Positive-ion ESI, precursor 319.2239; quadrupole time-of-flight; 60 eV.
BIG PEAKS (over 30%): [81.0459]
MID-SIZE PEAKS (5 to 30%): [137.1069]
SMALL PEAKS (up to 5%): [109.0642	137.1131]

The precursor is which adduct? [M+H]+
Composition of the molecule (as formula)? C16H26N6O
What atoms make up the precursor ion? C16H27N6O+
Peak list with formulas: 137.1069 C8H13N2+, 81.0459 C4H5N2+
Connectivity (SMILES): COC1CC(c2nncn2C)N(Cc2cnn(CC(C)C)c2)C1
